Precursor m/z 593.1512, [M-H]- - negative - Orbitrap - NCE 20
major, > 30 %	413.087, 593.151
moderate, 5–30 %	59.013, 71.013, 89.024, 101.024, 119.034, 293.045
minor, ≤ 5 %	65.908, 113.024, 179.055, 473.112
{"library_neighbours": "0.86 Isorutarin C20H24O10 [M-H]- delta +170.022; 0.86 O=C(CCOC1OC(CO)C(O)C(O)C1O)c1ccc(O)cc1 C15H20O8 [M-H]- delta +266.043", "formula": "C27H30O15", "precursor_ion": "C27H29O15-", "fragments": "413.087 C21H17O9-; 293.045 C17H9O5-; 101.024 C4H5O3-; 89.024 C3H5O3-; 59.013 C2H3O2-", "diagnostic_ions": "113.024 = hexuronic-acid or hexose ring fragment; 59.013 = acetate or sugar cross-ring ion", "np_class": "Shikimates and Phenylpropanoids; Flavonoids; Flavones", "groups": "phenol; alcohol; glycoside; benzene ring", "smiles": "O=c1cc(-c2ccc(O)cc2)oc2cc(O)c(C3OC(CO)C(O)C(O)C3OC3OC(CO)C(O)C(O)C3O)c(O)c12", "name": "Meloside A"}
